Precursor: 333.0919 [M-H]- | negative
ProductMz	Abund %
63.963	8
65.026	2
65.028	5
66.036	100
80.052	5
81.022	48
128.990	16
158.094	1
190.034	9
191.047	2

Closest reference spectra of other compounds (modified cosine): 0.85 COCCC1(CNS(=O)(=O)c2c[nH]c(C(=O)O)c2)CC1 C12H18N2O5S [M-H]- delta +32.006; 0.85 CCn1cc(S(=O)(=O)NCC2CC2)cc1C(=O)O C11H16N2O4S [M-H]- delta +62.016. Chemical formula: C16H18N2O4S. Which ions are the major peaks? 190.034 C10H8NOS-, 128.990 C4H3NO2S-, 81.022 C4H3NO-, 66.036 C4H4N-, 65.028 C4H3N-, 63.963 O2S-. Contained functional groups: carboxylic acid, sulfonamide, benzene ring. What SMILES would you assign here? CC1(C)CC(NS(=O)(=O)c2c[nH]c(C(=O)O)c2)c2ccccc21. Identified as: 4-[(3,3-dimethyl-2,3-dihydro-1H-inden-1-yl)sulfamoyl]-1H-pyrrole-2-carboxylic acid. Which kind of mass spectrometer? Bruker timsTOF Pro 2. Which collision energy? 60 eV. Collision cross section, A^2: 176.4.
